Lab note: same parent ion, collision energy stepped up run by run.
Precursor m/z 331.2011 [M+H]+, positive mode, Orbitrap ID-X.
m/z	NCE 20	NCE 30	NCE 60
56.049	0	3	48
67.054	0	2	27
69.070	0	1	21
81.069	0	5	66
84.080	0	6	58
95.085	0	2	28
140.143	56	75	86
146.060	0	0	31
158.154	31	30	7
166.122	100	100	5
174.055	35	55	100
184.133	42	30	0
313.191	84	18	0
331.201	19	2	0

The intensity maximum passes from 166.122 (C10H16NO+) at low energy to 174.055 (C10H8NO2+) at high energy.
Fragments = 313.191 C19H25N2O2+, 184.133 C10H18NO2+, 174.055 C10H8NO2+, 166.122 C10H16NO+, 158.154 C9H20NO+, 146.060 C9H8NO+, 140.143 C9H18N+, 95.085 C7H11+
Formula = C19H26N2O3
Class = Organoheterocyclic compounds > Indoles and derivatives > Indolecarboxylic acids and derivatives
Smiles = COc1ccc2[nH]c(C(=O)N3CCC(CC(C)(C)O)CC3)cc2c1
